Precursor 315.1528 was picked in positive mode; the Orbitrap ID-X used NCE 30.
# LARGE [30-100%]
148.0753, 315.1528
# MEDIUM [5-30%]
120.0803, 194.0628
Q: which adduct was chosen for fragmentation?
[M+H]+
If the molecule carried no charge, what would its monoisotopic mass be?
314.1453
Formula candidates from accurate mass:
C18H22N2OS (+0.8 ppm), C14H25ClF2O3 (-1.6 ppm), C16H24FO3P (+2.6 ppm), C15H20F2N2O3 (+4.2 ppm), C13H22F4N2S (+4.9 ppm); 19 CHNOPSFCl formulas within 5 ppm
What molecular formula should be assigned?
C18H22N2OS
Proposed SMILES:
CN(C)c1cccc(C(=O)N2CCC(c3ccsc3)CC2)c1
